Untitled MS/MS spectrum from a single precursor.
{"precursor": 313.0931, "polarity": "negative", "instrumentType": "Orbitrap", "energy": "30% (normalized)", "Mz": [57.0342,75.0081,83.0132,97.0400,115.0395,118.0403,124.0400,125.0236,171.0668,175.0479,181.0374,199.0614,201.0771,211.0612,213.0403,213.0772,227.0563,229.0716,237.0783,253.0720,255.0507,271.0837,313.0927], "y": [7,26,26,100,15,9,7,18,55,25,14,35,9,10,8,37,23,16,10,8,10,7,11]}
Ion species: [M-H]-
Best-fit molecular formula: C15H14N4O4
Best-matching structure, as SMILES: c1(=O)cc(C)occ1OCC(=O)NCc1nnc2ccccn12
